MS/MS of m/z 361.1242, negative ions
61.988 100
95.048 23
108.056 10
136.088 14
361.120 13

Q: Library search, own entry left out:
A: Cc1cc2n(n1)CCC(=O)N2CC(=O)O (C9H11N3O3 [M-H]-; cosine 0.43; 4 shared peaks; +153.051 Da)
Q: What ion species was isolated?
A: [M-H]-
Q: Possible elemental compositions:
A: C18H20ClFN4O (+1.4 ppm), C8H18ClF3N10O (+2.5 ppm), C18H22F4OS (-3.5 ppm), C18H22N2O4S (+4.0 ppm); 51 CHNOPSFCl formulas within 5 ppm
Q: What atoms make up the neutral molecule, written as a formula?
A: C18H20ClFN4O
Q: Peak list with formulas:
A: 136.088 C7H10N3-; 108.056 C5H6N3-; 95.048 C4H5N3-
Q: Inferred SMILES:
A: c1(Cl)cc(F)ccc1C1(CNC(=O)C2CCc3nnc(C)n3C2)CC1
Q: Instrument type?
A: Orbitrap ID-X
Q: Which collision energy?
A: NCE 20/30/60 merged
